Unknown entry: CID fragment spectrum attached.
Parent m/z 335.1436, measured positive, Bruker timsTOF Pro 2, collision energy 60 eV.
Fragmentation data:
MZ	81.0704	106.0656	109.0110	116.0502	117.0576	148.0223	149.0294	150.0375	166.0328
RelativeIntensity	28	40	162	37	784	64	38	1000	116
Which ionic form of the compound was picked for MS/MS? [M+H]+. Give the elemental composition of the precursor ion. C17H23N2O3S+. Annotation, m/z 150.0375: C8H8NS+. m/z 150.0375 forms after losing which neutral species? C9H15NO3. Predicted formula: C17H22N2O3S. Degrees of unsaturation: 8. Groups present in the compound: amide; lactam; thioether; benzene ring. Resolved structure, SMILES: CC(NC(=O)CCN1C(=O)CSc2ccccc21)C1CCCO1.
